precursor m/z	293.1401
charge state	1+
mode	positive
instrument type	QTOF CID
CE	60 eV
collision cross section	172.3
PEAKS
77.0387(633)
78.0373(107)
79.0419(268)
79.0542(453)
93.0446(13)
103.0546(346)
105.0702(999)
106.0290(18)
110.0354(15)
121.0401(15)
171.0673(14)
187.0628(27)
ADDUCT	[M+H]+
CANDIDATE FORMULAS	C17H16N4O (+1.4 ppm), C16H20O5 (+6.0 ppm), C10H21N4O4P (+9.5 ppm); 23 CHNOPSFCl formulas within 10 ppm
FORMULA	C17H16N4O
DIAGNOSTIC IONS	77.0387 = phenyl
RDBE	12
GROUPS	amide; benzene ring; pyridine; pyrazole
SMILES	Cc1ccc(Cn2nccc2NC(=O)c2cccnc2)cc1
